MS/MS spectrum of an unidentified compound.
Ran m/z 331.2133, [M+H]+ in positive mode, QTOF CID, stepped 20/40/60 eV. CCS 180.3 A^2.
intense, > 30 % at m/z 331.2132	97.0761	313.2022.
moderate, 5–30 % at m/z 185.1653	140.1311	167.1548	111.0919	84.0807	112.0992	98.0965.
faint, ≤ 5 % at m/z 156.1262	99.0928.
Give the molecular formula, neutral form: C18H26N4O2
Molecular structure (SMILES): CC(C(=O)Nc1ccccc1C#N)N1CCN(CC(C)(C)O)CC1
Which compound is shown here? N-(2-cyanophenyl)-2-[4-(2-hydroxy-2-methylpropyl)piperazin-1-yl]propanamide
